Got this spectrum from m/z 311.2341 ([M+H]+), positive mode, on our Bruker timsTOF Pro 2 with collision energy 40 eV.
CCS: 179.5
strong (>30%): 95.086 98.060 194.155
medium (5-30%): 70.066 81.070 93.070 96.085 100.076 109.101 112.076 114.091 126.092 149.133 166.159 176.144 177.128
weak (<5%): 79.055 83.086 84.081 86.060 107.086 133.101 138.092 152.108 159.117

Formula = C17H30N2O3
Smiles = O=C(NCC1COCCO1)N1CCCC1CC1CCCCC1
